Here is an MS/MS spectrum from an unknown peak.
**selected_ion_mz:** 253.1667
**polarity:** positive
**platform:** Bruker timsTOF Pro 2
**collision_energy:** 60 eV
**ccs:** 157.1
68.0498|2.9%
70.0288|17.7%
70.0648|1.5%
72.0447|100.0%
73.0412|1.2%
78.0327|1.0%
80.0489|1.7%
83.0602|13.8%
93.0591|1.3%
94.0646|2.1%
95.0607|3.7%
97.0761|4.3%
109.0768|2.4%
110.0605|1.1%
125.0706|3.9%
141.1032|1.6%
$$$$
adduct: [M+H]+
formula: C12H20N4O2
smiles: Cc1cc(CN2CCN(C(=O)N(C)C)CC2)no1
